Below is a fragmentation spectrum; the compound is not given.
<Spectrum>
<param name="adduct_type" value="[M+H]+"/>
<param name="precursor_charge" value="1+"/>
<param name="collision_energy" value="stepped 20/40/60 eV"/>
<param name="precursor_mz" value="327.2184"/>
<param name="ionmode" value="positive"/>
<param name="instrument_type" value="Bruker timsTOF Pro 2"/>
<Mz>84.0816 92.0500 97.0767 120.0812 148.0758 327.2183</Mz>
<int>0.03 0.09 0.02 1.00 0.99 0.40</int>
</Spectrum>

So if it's [M+H]+, the molecule itself is 327.2184 - 1.0073 = 326.2111 Da.
Taking C19H26N4O from the 21 candidates at 10 ppm (+1.4 ppm error, RDBE 9).
Candidate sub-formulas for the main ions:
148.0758 C9H10NO+, loss of C10H17N3
120.0812 C8H10N+, loss of C11H17N3O
92.0500 C6H6N+, loss of C13H21N3O
Candidate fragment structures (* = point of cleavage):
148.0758 *C(=O)CCCc1ccccn1
120.0812 *CCCc1ccccn1
92.0500 *Cc1ccccn1
Hence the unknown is C(=O)(CCCc1ccccn1)N1CCCC(n2ccnc2CC)C1, corresponding to C19H26N4O.
